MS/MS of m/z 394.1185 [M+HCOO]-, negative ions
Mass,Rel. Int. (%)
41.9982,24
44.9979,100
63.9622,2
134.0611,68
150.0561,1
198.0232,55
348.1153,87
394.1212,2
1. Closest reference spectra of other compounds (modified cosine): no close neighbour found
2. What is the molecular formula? C15H19N5O3S
3. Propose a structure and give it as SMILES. Cc1ccc(S(=O)(=O)N2CCCC2c2nncn2C)cc1C(N)=O
4. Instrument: Orbitrap ID-X, MSn scans merged into one pseudo-MS2
5. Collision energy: merged NCE 15/20/40/60
